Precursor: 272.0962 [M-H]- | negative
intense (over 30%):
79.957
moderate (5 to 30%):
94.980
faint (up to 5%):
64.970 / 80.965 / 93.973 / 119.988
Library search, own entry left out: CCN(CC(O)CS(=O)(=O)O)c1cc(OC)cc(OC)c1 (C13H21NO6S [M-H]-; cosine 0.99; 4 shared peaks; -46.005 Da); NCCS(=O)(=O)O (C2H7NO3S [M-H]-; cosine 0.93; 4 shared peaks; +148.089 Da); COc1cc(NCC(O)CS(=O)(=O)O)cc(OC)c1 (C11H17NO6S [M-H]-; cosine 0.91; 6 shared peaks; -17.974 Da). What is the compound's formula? C12H19NO4S. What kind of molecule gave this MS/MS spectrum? Benzenoids > Benzene and substituted derivatives > Toluenes. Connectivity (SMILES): CCN(CC(O)CS(=O)(=O)O)c1cccc(C)c1. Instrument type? Orbitrap ID-X. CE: NCE 60.
